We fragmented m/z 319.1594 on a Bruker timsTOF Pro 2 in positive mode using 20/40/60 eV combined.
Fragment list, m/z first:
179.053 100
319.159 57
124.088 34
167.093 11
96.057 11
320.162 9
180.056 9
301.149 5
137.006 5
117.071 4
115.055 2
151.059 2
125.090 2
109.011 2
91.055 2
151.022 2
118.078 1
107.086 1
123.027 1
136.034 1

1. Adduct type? [M+H]+
2. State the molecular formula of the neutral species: C16H22N4OS
3. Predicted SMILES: CCn1cnnc1CCNC(=O)c1cc2c(s1)CCC(C)C2
